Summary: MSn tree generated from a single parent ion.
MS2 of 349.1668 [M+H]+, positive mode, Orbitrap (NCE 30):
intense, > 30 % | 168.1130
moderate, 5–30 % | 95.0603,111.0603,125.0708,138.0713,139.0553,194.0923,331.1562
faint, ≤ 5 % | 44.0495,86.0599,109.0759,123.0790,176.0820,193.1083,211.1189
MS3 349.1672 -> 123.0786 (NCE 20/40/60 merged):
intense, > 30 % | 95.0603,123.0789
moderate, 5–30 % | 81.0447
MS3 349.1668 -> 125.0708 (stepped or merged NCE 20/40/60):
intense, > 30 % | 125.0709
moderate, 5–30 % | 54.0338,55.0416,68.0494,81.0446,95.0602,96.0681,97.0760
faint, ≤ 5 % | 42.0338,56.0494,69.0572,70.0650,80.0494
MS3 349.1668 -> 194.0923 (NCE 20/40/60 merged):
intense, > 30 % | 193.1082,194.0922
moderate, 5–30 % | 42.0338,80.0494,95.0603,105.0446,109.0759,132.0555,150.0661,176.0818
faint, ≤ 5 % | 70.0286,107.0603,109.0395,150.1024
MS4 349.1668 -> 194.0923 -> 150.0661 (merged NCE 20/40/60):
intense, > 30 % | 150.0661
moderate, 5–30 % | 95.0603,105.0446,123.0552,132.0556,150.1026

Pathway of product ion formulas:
C17H22FN4O3+ -(C11H13FNO3)-> C6H9N3+
C17H22FN4O3+ -(C11H13FN2O2)-> C6H9N2O+
C17H22FN4O3+ -(C8H10FNO)-> C9H12N3O2+ -(C2H4O)-> C7H8N3O+
Formula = C17H21FN4O3
Smiles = Cn1cc(C2CN(C(=O)NCc3ccc(CO)c(F)c3)CCO2)cn1
